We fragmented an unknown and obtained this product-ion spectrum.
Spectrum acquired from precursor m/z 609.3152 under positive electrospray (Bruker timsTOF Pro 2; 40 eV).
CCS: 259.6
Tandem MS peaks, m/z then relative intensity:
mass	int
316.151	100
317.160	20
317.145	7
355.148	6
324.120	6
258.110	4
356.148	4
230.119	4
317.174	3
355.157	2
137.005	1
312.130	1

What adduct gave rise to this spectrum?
[2M+Na]+
Mass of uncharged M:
293.1627
Parent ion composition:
C32H46N2NaO8+
Can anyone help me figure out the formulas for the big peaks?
316.151 C16H23NNaO4+, 258.110 C13H17NNaO3+, 230.119 C14H16NO2+
Formula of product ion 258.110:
C13H17NNaO3+
Formula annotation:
C16H23NO4
RDBE:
6
Which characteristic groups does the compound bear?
amide, alcohol, methoxy, benzene ring, pyrrolidine
SMILES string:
COc1cc(OC)cc(C2CCN(C(=O)C(C)(C)O)C2)c1
Name:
1-[3-(3,5-dimethoxyphenyl)pyrrolidin-1-yl]-2-hydroxy-2-methylpropan-1-one
